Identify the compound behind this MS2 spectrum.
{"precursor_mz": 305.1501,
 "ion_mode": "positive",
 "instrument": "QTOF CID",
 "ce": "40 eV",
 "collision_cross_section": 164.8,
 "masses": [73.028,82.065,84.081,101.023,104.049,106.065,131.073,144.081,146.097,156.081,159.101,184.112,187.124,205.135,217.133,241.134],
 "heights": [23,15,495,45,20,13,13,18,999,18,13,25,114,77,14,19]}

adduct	[M+H]+
neutral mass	304.1423
precursor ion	C16H21N2O4+
fragments	205.135 C12H17N2O+; 187.124 C12H15N2+; 146.097 C10H12N+; 101.023 C4H5O3+; 84.081 C5H10N+
diagnostic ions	84.081 = tetrahydropyridinium (piperidine type)
formula	C16H20N2O4
rdbe	8
groups	carboxylic acid; amide; lactam; benzene ring
smiles	CN(C(=O)CCC(=O)O)C1CCCN(c2ccccc2)C1=O
name	3-[methyl(2-oxo-1-phenylpiperidin-3-yl)carbamoyl]propanoic acid
